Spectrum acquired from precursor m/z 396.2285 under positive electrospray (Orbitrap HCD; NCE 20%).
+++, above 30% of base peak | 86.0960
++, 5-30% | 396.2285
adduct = [M+H]+
neutral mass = 395.2209
candidate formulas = C23H29N3O3 (+0.8 ppm), C11H29F4N9S (+2.4 ppm), C17H30N7O2P (+3.5 ppm); 26 CHNOPSFCl formulas within 5 ppm
formula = C23H29N3O3
precursor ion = C23H30N3O3+
smiles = CCOC(=O)Nc1ccc2c(c1)N(C(=O)CN(CC)CC)c1ccccc1CC2
name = CINPA1
